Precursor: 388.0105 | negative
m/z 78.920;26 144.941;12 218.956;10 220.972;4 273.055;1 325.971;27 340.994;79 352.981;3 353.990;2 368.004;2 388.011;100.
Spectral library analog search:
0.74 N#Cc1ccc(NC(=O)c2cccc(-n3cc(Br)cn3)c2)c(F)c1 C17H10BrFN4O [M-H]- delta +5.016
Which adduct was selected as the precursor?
[M-H]-
Composition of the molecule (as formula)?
C17H13BrFN3O2
Which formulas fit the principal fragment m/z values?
352.981 C16H8BrN3O2-, 340.994 C16H10BrN2O2-, 220.972 C9H6BrN2-, 218.956 C9H4BrN2-, 144.941 C3H2BrN2-, 78.920 Br-
Compound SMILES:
COc1ccc(F)c(NC(=O)c2cccc(-n3cc(Br)cn3)c2)c1
Instrument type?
Bruker timsTOF Pro 2
Collision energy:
20/40/60 eV combined
CCS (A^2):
185.6
